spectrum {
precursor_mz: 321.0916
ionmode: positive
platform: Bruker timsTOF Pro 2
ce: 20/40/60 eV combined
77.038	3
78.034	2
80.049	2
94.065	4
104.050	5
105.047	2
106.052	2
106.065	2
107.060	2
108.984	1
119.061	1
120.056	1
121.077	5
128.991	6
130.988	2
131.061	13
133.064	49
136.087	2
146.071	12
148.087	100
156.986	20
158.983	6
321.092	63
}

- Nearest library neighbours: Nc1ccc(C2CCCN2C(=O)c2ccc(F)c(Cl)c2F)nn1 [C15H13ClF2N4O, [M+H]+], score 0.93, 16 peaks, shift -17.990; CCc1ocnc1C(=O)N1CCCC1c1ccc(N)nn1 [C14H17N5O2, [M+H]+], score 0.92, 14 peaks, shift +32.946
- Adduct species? [M+H]+
- What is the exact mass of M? 320.0840
- State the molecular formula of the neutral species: C15H14ClFN4O
- Precursor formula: C15H15ClFN4O+
- Major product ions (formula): 156.986 C7H3ClFO+; 148.087 C8H10N3+; 131.061 C8H7N2+
- Diagnostic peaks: 77.038 = phenyl
- Degrees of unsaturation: 10
- Give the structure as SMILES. Nc1ccc(C2CCCN2C(=O)c2c(F)cccc2Cl)nn1
